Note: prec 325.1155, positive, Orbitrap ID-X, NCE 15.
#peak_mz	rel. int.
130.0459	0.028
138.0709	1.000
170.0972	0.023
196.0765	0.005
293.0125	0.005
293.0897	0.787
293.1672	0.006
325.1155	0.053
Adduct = [M+H]+
Formula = C16H15F3N2O2
Smiles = COC(CNC(=O)Nc1c(F)cccc1F)c1cccc(F)c1
